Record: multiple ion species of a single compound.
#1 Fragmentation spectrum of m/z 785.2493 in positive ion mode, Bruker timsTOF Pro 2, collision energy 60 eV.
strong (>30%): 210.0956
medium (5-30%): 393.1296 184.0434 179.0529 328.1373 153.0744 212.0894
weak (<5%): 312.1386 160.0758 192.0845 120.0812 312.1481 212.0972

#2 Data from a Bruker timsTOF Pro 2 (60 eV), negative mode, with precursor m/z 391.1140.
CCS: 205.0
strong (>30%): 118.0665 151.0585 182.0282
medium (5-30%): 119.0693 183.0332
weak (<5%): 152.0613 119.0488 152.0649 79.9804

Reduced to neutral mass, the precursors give 392.1210 from 785.2493 as [2M+H]+, 392.1213 from 391.1140 as [M-H]-.
formula: C19H24N2O3S2
fragments: from the [2M+H]+ precursor, 210.0956 C11H16NOS+, 184.0434 C8H10NO2S+, 179.0529 C10H11OS+, 160.0758 C10H10NO+, 153.0744 C9H13S+
smiles: CC(c1ccc(S(N)(=O)=O)cc1)N(C)C(=O)c1cc2c(s1)CCCCC2
